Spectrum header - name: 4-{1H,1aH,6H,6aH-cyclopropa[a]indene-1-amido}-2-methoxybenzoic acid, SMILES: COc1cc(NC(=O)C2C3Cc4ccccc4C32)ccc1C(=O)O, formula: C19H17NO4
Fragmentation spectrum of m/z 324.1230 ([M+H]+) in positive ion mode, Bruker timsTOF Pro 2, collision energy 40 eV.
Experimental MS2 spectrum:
strong (>30%): 129.0702 [C10H9+] 150.0554 [C8H8NO2+]
medium (5-30%): 128.0625 [C10H8+] 157.0652 [C11H9O+]
weak (<5%): 107.0370 [C6H5NO+] 127.0550 [C10H7+] 135.0318 [C7H5NO2+] 151.0392 [C8H7O3+]
